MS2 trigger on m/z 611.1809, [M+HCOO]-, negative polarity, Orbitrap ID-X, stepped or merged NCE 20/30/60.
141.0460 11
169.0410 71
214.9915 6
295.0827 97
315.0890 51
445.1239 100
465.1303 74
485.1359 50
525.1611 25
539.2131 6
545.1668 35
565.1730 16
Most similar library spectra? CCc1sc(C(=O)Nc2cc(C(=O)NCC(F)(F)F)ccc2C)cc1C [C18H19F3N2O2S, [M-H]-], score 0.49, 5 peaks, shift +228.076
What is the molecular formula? C27H25F3N8OS
Write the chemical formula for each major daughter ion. 565.1730 C27H24F3N8OS-; 295.0827 C13H13F2N4S-; 169.0410 C10H5N2O-; 141.0460 C9H5N2-
Which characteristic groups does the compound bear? phenol; tertiary amine; nitrile; benzene ring; indole; piperidine; thiophene
Assigned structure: N#Cc1cc2cc(CN3CCC(Nc4ncnc5sc(CC(F)(F)F)cc45)CC3)c(O)cc2n1Cc1cn[nH]c1
